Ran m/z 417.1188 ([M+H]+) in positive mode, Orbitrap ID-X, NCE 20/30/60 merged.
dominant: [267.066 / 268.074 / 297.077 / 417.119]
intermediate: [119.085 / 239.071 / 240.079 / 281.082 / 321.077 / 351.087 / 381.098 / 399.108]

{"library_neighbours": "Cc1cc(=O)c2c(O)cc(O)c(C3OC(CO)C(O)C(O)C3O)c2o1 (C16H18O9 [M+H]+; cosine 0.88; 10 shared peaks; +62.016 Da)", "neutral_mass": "416.1107", "candidate_formulas": "C22H24O4S2 (-0.2 ppm), C10H23ClF2N4O9 (-1.5 ppm), C12H26Cl2F3N4O2P (-1.8 ppm), C21H20O9 (+1.9 ppm), C23H20N4S2 (-3.4 ppm); 112 CHNOPSFCl formulas within 5 ppm", "formula": "C21H20O9", "np_class": "Shikimates and Phenylpropanoids > Isoflavonoids > Isoflavones", "smiles": "O=c1c(-c2ccc(O)cc2)coc2c(C3OC(CO)C(O)C(O)C3O)c(O)ccc12", "name": "Puerarin", "main_family": "Fabaceae"}
